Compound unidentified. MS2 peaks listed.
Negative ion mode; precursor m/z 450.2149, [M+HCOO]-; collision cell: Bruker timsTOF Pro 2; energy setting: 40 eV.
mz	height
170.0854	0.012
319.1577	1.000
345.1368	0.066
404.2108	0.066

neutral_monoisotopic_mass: 405.2165. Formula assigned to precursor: C24H28N5O4-. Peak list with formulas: 404.2108 C23H26N5O2-, 345.1368 C20H17N4O2-, 319.1577 C19H19N4O-. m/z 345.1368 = C20H17N4O2-. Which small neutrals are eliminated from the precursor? CH2O2 (formic acid from the adduct) to 404.2108. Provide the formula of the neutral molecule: C23H27N5O2. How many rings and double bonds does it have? 13. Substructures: amide, urea, benzene ring, piperidine, imidazole. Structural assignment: CC(C)n1c(C2CCCN(C(=O)c3cccc(NC(N)=O)c3)C2)nc2ccccc21.
